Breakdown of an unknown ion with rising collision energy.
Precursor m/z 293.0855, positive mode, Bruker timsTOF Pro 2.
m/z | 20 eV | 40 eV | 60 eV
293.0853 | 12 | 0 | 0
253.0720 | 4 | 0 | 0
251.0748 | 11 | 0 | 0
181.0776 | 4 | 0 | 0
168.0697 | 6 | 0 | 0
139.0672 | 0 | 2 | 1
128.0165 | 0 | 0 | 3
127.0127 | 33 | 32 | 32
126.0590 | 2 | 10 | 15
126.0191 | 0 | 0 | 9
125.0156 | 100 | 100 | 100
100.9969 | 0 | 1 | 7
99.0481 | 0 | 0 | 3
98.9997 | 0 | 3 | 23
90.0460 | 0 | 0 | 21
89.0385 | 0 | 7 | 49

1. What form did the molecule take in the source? [M+H]+
2. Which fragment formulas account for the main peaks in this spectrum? 251.0748 C13H13ClFN2+, 126.0590 C6H7FN2+, 125.0156 C7H6Cl+, 90.0460 C7H6+, 89.0385 C7H5+
3. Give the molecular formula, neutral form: C15H14ClFN2O
4. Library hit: N-(5-{[(2-chlorophenyl)methyl]amino}-2-fluorophenyl)acetamide
5. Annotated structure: CC(=O)Nc1cc(NCc2ccccc2Cl)ccc1F
